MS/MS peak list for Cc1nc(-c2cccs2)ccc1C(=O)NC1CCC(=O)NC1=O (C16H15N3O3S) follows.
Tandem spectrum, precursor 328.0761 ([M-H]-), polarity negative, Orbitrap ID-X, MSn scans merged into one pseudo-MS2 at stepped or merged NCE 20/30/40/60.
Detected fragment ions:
| m/z | rel. int. | ion |
|---|---|---|
| 41.9982 | 25 | CNO- |
| 82.0294 | 16 | C4H4NO- |
| 82.9960 | 3 | C4H3S- |
| 110.0244 | 5 | C5H4NO2- |
| 128.0352 | 21 |  |
| 153.0301 | 3 | C6H5N2O3- |
| 174.0381 | 31 | C10H8NS- |
| 193.0406 | 2 |  |
| 217.0437 | 10 | C11H9N2OS- |
| 227.0284 | 37 | C12H7N2OS- |
| 254.0392 | 4 | C13H8N3OS- |
| 257.0392 | 5 | C13H9N2O2S- |
| 257.0752 | 22 | C14H13N2OS- |
| 285.0700 | 3 | C15H13N2O2S- |
| 310.0655 | 40 | C16H12N3O2S- |
| 328.0762 | 100 | C16H14N3O3S- |
